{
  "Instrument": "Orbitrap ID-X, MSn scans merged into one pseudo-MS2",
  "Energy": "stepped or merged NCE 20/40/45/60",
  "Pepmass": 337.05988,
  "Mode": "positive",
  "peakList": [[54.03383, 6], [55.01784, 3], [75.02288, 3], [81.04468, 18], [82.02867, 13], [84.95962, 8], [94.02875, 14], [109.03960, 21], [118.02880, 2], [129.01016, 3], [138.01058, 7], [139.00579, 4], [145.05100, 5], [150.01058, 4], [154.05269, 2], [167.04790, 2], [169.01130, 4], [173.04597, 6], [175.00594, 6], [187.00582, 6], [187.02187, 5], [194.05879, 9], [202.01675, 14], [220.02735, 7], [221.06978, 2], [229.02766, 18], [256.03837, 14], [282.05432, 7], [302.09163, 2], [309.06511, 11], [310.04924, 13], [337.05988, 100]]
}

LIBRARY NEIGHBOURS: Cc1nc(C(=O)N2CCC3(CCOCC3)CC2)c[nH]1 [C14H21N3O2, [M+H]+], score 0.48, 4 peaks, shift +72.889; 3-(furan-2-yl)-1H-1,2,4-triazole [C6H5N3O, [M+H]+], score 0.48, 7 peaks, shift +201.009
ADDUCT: [M+H]+
FORMULA: C16H9ClN6O
FRAGMENTS: 309.06511 C15H10ClN6+; 75.02288 C6H3+
SMILES: Clc1ccccc1-n1ncc2c1ncn1nc(-c3ccco3)nc21
